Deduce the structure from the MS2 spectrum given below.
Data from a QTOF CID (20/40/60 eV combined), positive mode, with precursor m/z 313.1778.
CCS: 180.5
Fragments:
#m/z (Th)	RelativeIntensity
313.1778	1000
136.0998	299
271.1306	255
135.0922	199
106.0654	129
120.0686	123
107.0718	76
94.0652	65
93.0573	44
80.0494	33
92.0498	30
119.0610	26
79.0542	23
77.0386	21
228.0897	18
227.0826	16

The [M+H]+ assignment implies a neutral mass of 313.1778 - 1.0073 = 312.1705 Da.
Of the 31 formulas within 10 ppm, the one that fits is C16H20N6O (+2.1 ppm, RDBE 10).
Top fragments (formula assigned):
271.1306 C13H15N6O+, loss of propene (C3H6)
136.0998 C8H12N2+, loss of C8H9N4O
135.0922 C8H11N2+, loss of C8H10N4O
120.0686 C7H8N2+, loss of C9H13N4O
106.0654 C7H8N+, loss of C9H13N5O
94.0652 C6H8N+, loss of C10H13N5O
93.0573 C6H7N+, loss of C10H14N5O
These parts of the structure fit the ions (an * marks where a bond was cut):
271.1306 *n1ncc2c(=O)n(Cc3ccnc(N(C)C)c3)cnc21
136.0998 *Cc1ccnc(N(C)C)c1
135.0922 *Cc1ccnc(N(C)C)c1
120.0686 *c1ccnc(N(C)C)c1
The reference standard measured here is 5-{[2-(dimethylamino)pyridin-4-yl]methyl}-1-(propan-2-yl)-1H,4H,5H-pyrazolo[3,4-d]pyrimidin-4-one, C16H20N6O, CC(C)n1ncc2c(=O)n(Cc3ccnc(N(C)C)c3)cnc21.
